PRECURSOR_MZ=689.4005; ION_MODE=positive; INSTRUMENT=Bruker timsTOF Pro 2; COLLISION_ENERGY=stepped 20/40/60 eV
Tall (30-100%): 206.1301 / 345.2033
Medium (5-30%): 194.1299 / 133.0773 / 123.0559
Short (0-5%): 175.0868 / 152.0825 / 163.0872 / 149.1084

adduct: [2M+H]+
formula: C17H24N6O2
precursor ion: C34H49N12O4+
smiles: Cc1cc(C(=O)NCC2CCC(=O)N(C)C2c2cnn(C)c2)nn1C
